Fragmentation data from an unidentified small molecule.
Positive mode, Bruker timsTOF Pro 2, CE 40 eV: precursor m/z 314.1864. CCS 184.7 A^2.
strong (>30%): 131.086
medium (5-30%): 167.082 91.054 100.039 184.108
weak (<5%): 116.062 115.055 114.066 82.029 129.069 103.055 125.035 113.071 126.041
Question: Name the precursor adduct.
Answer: [M+H]+
Question: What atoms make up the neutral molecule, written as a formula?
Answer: C18H23N3O2
Question: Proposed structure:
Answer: CC(C)c1nnc(CCC(=O)NC2CCCc3ccccc32)o1
